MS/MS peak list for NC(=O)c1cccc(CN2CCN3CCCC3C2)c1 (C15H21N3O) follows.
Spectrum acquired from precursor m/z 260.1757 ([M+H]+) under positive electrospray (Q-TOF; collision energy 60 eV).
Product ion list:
strong (>30%): 77.039 84.081 106.065
medium (5-30%): 78.034 79.054 82.065 96.081 134.060
CCS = 162.8
